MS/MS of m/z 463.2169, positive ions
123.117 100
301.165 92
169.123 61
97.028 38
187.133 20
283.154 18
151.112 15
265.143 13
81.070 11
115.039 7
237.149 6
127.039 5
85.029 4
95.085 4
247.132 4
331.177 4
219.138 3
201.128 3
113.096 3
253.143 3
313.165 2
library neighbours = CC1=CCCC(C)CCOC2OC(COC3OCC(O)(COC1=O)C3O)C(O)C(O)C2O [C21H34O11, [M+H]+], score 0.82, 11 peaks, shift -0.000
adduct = [M+H]+
formula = C21H34O11
fragments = 301.165 C15H25O6+, 283.154 C15H23O5+, 265.143 C15H21O4+, 247.132 C15H19O3+, 237.149 C14H21O3+
instrument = Orbitrap ID-X
collision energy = NCE 20
